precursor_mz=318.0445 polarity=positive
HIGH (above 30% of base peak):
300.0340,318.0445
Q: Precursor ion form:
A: [M+H]+
Q: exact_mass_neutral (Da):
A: 317.0374
Q: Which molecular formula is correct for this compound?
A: C17H13Cl2NO
Q: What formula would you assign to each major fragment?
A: 300.0340 C17H12Cl2N+
Q: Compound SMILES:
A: OC(Cc1ccc2ccccc2n1)c1ccc(Cl)c(Cl)c1
Q: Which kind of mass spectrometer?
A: Orbitrap ID-X
Q: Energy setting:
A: NCE 15%
